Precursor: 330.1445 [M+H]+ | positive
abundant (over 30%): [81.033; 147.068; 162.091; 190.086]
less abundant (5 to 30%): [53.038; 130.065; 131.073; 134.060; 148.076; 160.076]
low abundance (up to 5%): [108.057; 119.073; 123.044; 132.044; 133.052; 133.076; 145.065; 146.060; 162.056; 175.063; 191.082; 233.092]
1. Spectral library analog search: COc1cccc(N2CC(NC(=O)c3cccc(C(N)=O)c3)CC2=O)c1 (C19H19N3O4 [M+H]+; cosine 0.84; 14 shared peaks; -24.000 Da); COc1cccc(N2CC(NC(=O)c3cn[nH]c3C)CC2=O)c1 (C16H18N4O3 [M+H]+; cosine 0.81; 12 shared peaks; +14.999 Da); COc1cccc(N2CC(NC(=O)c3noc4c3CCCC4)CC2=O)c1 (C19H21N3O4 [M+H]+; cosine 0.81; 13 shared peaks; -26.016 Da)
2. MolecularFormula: C17H19N3O4
3. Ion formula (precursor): C17H20N3O4+
4. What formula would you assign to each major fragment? 190.086 C11H12NO2+, 162.091 C10H12NO+, 81.033 C5H5O+
5. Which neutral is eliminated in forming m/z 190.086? C6H8N2O2
6. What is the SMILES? COc1cccc(N2CC(NC(=O)NCc3ccco3)CC2=O)c1
7. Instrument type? Orbitrap ID-X
8. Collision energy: NCE 60
